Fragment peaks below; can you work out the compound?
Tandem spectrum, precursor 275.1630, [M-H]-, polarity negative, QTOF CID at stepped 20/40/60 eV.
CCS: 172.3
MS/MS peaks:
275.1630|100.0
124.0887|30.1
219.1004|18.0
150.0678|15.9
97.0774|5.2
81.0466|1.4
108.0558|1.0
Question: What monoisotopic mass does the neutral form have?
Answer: 276.1699
Question: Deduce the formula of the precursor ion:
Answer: C13H19N6O-
Question: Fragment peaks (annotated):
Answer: 219.1004 C9H11N6O-, 150.0678 C7H8N3O-, 124.0887 C6H10N3-, 97.0774 C5H9N2-
Question: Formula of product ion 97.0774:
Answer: C5H9N2-
Question: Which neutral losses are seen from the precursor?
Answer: C4H8 (butene) to 219.1004
Question: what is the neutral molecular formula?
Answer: C13H20N6O
Question: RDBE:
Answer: 7
Question: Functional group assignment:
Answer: amide; imidazole
Question: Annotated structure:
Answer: CC(C)(C)n1cnc(C(=O)NCCCc2ncc[nH]2)n1
Question: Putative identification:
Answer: 1-tert-butyl-N-[3-(1H-imidazol-2-yl)propyl]-1H-1,2,4-triazole-3-carboxamide
